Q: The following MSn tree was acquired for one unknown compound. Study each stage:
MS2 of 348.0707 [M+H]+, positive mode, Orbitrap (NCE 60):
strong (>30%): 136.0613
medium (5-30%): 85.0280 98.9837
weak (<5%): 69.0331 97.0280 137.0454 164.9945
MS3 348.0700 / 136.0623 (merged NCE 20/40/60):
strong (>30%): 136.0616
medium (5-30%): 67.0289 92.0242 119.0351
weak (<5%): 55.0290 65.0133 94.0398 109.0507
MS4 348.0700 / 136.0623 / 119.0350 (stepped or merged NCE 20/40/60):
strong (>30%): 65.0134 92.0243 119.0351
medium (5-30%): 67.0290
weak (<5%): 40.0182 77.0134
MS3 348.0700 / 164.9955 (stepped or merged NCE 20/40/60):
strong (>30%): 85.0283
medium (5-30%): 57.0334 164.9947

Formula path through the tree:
C10H15N5O7P+, minus C5H9O7P gives C5H6N5+, minus H3N gives C5H3N4+
{"formula": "C10H14N5O7P", "class": "Nucleosides, nucleotides, and analogues / Ribonucleoside 3'-phosphates", "smiles": "Nc1ncnc2c1ncn2C1OC(CO)C(OP(=O)(O)O)C1O", "name": "3'-Adenylic acid"}
